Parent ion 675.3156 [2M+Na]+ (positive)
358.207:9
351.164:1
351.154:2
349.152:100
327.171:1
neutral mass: 326.1630
formula: C19H22N2O3
precursor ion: C38H44N4NaO6+
fragments: 349.152 C19H22N2NaO3+
instrument: Bruker timsTOF Pro 2
collision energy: 20 eV
ccs: 261.8
